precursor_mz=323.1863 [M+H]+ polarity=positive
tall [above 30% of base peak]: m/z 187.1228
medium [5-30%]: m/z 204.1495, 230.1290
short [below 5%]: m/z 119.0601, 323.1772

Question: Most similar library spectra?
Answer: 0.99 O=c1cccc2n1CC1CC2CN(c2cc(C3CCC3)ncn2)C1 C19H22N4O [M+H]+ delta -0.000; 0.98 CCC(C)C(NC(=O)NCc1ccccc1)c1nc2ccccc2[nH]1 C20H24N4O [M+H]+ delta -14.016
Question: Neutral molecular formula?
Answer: C19H22N4O
Question: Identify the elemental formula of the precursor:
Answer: C19H23N4O+
Question: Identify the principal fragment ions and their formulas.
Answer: 230.1290 C13H16N3O+, 204.1495 C12H18N3+, 187.1228 C12H15N2+
Question: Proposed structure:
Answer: CCC(C)C(NC(=O)Nc1ccccc1)c1nc2ccccc2[nH]1
Question: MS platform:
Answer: Orbitrap ID-X
Question: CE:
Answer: 30% (normalized)
